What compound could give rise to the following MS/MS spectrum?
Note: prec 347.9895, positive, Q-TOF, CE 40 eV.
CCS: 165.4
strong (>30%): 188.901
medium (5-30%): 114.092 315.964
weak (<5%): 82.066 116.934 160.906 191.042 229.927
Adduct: [M+H]+
Formula: C12H14BrNO4S
Groups: carboxylic acid, amide, methoxy, pyrrolidine, thiophene, aryl bromide
Smiles: COCC1(C(=O)O)CCCN1C(=O)c1cc(Br)cs1
